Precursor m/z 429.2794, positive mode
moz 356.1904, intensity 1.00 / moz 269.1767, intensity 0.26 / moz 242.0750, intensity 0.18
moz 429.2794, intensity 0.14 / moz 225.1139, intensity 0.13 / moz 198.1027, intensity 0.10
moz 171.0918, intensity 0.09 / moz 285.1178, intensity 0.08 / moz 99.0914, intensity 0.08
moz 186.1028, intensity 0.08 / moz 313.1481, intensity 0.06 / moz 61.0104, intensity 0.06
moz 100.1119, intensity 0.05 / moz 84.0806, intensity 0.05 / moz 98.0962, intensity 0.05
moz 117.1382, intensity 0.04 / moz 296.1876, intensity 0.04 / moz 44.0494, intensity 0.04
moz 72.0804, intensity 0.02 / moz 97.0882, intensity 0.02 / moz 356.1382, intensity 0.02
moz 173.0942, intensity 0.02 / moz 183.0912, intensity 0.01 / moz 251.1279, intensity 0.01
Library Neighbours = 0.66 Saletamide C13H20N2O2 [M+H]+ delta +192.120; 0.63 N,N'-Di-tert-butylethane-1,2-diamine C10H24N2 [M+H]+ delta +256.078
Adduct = [M+H]+
Candidate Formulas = C23H36N6S (-0.2 ppm), C19H39ClF2N4O2 (-2.0 ppm), C20H37FN6OS (-2.9 ppm), C15H35ClF2N10 (+4.3 ppm); 33 CHNOPSFCl formulas within 5 ppm
Formula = C23H36N6S
Class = Organoheterocyclic compounds > Diazinanes > Piperazines
Smiles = CCN(CC)CCNC(=S)Nc1ccc2nc(N3CCN(CC)CC3)cc(C)c2c1
Name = D-I03
Instrument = Orbitrap ID-X
Collision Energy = NCE 20/30/60 merged
